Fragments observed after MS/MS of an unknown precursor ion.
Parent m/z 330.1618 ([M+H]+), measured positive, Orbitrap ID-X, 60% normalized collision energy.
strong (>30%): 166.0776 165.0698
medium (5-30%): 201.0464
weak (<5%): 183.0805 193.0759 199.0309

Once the [M+H]+ adduct is accounted for, M = 330.1618 - 1.0073 = 329.1545 Da.
Candidate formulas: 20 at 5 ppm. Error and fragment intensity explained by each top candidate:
C19H24NO2P +0.2 ppm, 99%
C20H24ClNO -0.4 ppm, 99%
C12H28ClN3O3S +1.6 ppm, 100%
C18H20FN3O2 +1.7 ppm, 100%
C10H27N5O3S2 -3.1 ppm, 100%
Fragment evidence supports C20H24ClNO and C18H20FN3O2 equally; accepted formula C20H24ClNO at -0.4 ppm with RDBE 9.
Observed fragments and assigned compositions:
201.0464 C13H10Cl+, loss of C7H15NO
183.0805 C13H11O+, loss of C7H14ClN
166.0776 C13H10+, loss of C7H15ClNO
165.0698 C13H9+, loss of C7H16ClNO
Suggested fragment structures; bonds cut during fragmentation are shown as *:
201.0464 *C(c1ccccc1)c1ccc(Cl)cc1
183.0805 *OC(c1ccccc1)c1ccc(*)cc1
166.0776 *c1ccc(C(*)c2ccccc2)cc1
165.0698 *c1ccc(C(*)c2ccccc2)cc1
Thus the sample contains cloperastine (C20H24ClNO), drawn as Clc1ccc(C(OCCN2CCCCC2)c2ccccc2)cc1.
State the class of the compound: Benzenoids > Benzene and substituted derivatives > Diphenylmethanes
